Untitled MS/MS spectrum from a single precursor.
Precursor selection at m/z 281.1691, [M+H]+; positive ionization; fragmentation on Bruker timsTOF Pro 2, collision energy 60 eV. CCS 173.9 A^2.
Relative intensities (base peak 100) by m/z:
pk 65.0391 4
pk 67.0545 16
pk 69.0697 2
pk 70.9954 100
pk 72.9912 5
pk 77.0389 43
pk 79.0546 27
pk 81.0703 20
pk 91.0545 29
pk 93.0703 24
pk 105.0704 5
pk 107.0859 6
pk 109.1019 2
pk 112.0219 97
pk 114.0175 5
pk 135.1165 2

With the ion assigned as [M+H]+, the free molecule has mass 281.1691 - 1.0073 = 280.1618.
Neutral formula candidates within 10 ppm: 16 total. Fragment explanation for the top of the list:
C15H24N2OS +3.2 ppm, 98%
C20H21F -3.2 ppm, 47%
C12H22F2N2O3 +7.0 ppm, 63%
C17H22F2O -7.3 ppm, 47%
C8H21FN8S +8.7 ppm, 78%
Assigned: C15H24N2OS; ppm error +3.2; rings + double bonds 5.
Main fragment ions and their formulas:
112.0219 C5H6NS+, loss of C10H19NO
107.0859 C8H11+, loss of C7H14N2OS
105.0704 C8H9+, loss of C7H16N2OS
93.0703 C7H9+, loss of C8H16N2OS
91.0545 C7H7+, loss of C8H18N2OS
81.0703 C6H9+, loss of C9H16N2OS
79.0546 C6H7+, loss of C9H18N2OS
77.0389 C6H5+, loss of C9H20N2OS
67.0545 C5H7+, loss of C10H18N2OS
Structure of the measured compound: 4-cyclohexyl-N-[(2-methyl-1,3-thiazol-4-yl)methyl]butanamide, C15H24N2OS, Cc1nc(CNC(=O)CCCC2CCCCC2)cs1.
